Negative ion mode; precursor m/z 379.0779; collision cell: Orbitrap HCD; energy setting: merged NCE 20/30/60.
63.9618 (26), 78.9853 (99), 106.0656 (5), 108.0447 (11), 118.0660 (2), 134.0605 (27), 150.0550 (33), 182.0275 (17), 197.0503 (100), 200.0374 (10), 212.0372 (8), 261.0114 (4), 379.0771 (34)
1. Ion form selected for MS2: [M-H]-
2. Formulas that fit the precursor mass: C20H17ClN4S (-2.8 ppm), C10H25N2O7PS2 (+2.9 ppm), C17H20N2O4S2 (-3.3 ppm), C9H13F5N6O5 (-4.2 ppm), C20H22ClFS2 (+4.3 ppm); 85 CHNOPSFCl formulas within 5 ppm
3. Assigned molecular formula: C17H20N2O4S2
4. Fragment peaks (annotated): 197.0503 C9H11NO2S-; 182.0275 C8H8NO2S-; 106.0656 C7H8N-; 78.9853 CH3O2S-; 63.9618 O2S-
5. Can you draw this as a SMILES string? Cc1ccc(S(=O)(=O)N2CCc3ccccc32)c(C)c1NS(C)(=O)=O
